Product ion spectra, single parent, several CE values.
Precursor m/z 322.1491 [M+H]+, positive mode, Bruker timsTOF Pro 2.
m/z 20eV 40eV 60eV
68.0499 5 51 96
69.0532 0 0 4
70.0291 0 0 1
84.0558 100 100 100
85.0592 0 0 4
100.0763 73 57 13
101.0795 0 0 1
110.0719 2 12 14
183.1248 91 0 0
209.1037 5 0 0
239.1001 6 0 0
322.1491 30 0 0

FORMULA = C12H18F3N5O2
SMILES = N1(C(=O)NC(C)C(F)(F)F)CC(OC)CC1c1nncn1C
